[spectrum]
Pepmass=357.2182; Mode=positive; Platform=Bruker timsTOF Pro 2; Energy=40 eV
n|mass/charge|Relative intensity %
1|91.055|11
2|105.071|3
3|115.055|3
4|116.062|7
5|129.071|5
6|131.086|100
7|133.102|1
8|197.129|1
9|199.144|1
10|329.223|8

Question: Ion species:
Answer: [M+H]+
Question: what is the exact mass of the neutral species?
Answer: 356.2100
Question: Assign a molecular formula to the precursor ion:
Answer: C21H29N2O3+
Question: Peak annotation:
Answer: 329.223 C20H29N2O2+; 131.086 C10H11+; 129.071 C10H9+; 116.062 C9H8+; 115.055 C9H7+; 91.055 C7H7+
Question: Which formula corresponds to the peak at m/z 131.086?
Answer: C10H11+
Question: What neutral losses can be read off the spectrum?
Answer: CO (carbon monoxide) to 329.223
Question: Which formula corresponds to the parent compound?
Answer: C21H28N2O3
Question: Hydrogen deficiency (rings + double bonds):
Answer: 9
Question: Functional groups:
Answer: amide; benzene ring; piperidine
Question: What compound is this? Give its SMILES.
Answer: Cc1cccc(C2(C(=O)N3CCC(C4CCC(C(N)=O)O4)CC3)CC2)c1
